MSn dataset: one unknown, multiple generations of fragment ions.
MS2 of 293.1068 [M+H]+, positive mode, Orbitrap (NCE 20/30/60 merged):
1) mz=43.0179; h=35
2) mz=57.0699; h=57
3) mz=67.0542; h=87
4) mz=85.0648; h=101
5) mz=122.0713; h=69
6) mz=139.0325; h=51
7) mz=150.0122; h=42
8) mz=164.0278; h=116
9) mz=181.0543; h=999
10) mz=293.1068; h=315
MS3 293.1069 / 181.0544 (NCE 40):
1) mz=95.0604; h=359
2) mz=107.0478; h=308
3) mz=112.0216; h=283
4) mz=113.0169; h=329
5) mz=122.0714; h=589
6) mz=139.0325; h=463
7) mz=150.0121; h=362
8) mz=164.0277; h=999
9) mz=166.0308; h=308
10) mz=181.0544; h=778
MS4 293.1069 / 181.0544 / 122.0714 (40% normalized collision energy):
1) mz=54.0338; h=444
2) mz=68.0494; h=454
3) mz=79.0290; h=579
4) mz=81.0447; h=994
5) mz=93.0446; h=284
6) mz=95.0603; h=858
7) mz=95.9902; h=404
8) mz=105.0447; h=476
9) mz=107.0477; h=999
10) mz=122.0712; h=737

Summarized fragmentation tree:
C13H17N4O2S+, minus C6H8O2 gives C7H9N4S+, minus CHNS gives C6H8N3+
FORMULA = C13H16N4O2S
SMILES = Cn1cc(-c2csc(NC(=O)C3CCOCC3)n2)cn1
